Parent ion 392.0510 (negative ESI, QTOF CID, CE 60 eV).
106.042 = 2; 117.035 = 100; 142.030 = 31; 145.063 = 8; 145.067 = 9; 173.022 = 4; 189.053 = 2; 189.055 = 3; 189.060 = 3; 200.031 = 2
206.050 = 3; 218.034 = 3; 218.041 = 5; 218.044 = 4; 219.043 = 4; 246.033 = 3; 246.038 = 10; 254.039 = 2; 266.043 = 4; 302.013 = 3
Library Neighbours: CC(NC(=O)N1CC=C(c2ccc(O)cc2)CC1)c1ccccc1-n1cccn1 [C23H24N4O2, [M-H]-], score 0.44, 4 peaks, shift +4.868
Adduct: [M-H]-
Candidate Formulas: C19H14ClF2NO4 (+0.9 ppm), C18H12ClN7S (+4.9 ppm), C16H16N3O5PS (+8.8 ppm); 191 CHNOPSFCl formulas within 10 ppm
Formula: C19H14ClF2NO4
Precursor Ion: C19H13ClF2NO4-
Rdbe: 12
Smiles: N(Cc1c(C(=O)OCC)oc2ccccc12)C(=O)c1cc(F)c(F)cc1Cl
